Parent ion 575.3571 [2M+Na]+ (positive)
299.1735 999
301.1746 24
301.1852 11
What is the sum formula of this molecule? C16H24N2O2
Which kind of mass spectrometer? Bruker timsTOF Pro 2
Collision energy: 40 eV
CCS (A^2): 241.2
